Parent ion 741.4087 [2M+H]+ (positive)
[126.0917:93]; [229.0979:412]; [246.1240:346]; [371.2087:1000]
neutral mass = 370.2005
formula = C20H26N4O3
fragments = 371.2087 C20H27N4O3+, 246.1240 C13H16N3O2+, 229.0979 C13H13N2O2+, 126.0917 C7H12NO+
smiles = c1ccccc1-n1cc(OCCC)c(C(=O)NC2CC(=O)N(C(C)C)C2)n1
instrument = Bruker timsTOF Pro 2
collision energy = 40 eV
ccs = 268.2
